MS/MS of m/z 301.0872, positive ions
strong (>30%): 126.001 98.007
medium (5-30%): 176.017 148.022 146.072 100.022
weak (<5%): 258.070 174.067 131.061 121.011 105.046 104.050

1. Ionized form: [M+H]+
2. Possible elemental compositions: C13H12N6OS (+2.0 ppm), C12H16F4O2S (-2.6 ppm), C9H20N2O5S2 (-4.8 ppm); 55 CHNOPSFCl formulas within 10 ppm
3. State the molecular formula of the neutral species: C13H12N6OS
4. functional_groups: amide, benzene ring, thiazole
5. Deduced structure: Cc1ncc(C(=O)Nc2cccc(-n3nnnc3C)c2)s1
6. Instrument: Bruker timsTOF Pro 2
7. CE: 40 eV
8. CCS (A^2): 177.0
